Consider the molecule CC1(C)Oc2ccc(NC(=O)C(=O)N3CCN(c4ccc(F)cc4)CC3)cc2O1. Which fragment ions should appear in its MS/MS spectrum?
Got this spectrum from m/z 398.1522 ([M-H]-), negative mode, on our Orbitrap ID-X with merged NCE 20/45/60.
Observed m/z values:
[398.152 1.000] <C21H21FN3O4->; [150.019 0.372] <C7H4NO3->; [132.009 0.329] <C7H2NO2->; [124.056 0.246] <C7H7FN->; [179.098 0.151] <C10H12FN2->; [133.014 0.118]
